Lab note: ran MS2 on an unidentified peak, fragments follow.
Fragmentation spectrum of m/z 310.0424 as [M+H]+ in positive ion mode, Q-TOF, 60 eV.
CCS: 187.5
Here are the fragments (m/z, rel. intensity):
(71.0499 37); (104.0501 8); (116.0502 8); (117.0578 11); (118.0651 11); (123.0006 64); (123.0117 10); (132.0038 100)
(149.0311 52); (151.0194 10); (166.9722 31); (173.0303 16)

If [M+H]+ is correct, the neutral compound is 310.0424 - 1.0073 = 309.0351 Da.
Accurate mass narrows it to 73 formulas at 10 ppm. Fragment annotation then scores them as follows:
C11H11N5O2S2 -0.9 ppm, 100%
C8H9F2N5O4S +2.6 ppm, 100%
C13H12ClN3O2S +4.0 ppm, 100%
The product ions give C13H12ClN3O2S and C11H11N5O2S2 the same support; formula: C13H12ClN3O2S (+4.0 ppm, RDBE 9).
Proposed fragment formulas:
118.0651 C8H8N+, loss of C5H5ClN2O2S
117.0578 C8H7N+, loss of C5H6ClN2O2S
116.0502 C8H6N+, loss of C5H7ClN2O2S
104.0501 C7H6N+, loss of C6H7ClN2O2S
71.0499 C4H7O+, loss of C9H6ClN3OS
Candidate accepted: O=C(Nc1cccc(-c2nnsc2Cl)c1)C1CCCO1, C13H12ClN3O2S.
